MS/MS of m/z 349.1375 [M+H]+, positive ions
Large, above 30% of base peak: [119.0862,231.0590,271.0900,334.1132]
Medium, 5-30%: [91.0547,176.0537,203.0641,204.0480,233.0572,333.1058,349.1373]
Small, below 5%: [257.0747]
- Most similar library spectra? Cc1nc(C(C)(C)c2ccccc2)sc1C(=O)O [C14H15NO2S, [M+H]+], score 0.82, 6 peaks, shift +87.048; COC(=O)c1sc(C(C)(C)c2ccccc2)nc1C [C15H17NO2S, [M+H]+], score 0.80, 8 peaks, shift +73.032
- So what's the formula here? C21H20N2OS
- What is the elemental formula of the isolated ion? C21H21N2OS+
- Product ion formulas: 334.1132 C20H18N2OS+; 333.1058 C20H17N2OS+; 271.0900 C15H15N2OS+; 257.0747 C14H13N2OS+; 231.0590 C12H11N2OS+; 203.0641 C11H11N2S+; 119.0862 C9H11+; 91.0547 C7H7+
- What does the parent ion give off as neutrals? CH3 (a methyl radical) to 334.1132; C6H6 (benzene) to 271.0900
- Proposed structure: CN1C(=O)Cc2cc(-c3csc(C(C)(C)c4ccccc4)n3)ccc21
- Instrument: Bruker timsTOF Pro 2
- Which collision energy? 40 eV
- CCS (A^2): 187.9
